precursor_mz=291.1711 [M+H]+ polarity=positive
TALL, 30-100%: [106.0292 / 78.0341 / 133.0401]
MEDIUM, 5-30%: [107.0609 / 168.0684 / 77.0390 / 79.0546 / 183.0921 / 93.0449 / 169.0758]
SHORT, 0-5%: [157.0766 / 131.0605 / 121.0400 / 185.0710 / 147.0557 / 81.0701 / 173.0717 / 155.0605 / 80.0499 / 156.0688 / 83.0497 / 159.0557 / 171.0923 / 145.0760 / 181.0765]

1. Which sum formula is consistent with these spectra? C16H22N2O3
2. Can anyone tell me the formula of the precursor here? C16H23N2O3+
3. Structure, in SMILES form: CC(C)OC(=O)c1cccnc1N1CCC2(CCOC2)C1
4. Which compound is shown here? propan-2-yl 2-{2-oxa-7-azaspiro[4.4]nonan-7-yl}pyridine-3-carboxylate
5. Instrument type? Bruker timsTOF Pro 2
6. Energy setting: 60 eV
7. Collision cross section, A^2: 170.6
